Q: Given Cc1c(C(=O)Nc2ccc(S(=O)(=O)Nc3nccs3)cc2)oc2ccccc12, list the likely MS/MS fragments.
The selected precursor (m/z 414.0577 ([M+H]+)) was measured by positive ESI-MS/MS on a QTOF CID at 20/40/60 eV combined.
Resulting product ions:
Product m/z & RA % & annotation \\
159.045 & 72.5 & C10H7O2+ \\
194.097 & 4.8 & C14H12N+ \\
204.081 & 6.0 & C15H10N+ \\
207.069 & 10.3 &  \\
220.077 & 7.2 & C15H10NO+ \\
222.092 & 10.3 & C15H12NO+ \\
234.056 & 6.5 & C15H8NO2+ \\
235.063 & 5.4 &  \\
250.087 & 100.0 & C16H12NO2+ \\
266.082 & 4.9 &  \\
314.049 & 55.3 & C16H12NO4S+ \\
414.058 & 96.5 & C19H16N3O4S2+ \\
